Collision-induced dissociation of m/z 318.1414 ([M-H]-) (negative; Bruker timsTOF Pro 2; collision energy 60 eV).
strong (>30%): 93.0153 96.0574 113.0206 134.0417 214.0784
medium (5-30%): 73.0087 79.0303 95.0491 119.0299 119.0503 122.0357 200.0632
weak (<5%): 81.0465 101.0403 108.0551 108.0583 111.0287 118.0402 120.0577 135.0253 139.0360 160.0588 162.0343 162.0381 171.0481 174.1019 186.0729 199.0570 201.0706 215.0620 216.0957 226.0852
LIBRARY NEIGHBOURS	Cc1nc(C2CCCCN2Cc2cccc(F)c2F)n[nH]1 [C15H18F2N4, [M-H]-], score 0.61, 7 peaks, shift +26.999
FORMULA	C17H19F2N3O
GROUPS	amide, benzene ring, pyrazole, aryl fluoride
SMILES	Cc1cnn(CC2CC2)c1NC(=O)CCc1cc(F)ccc1F
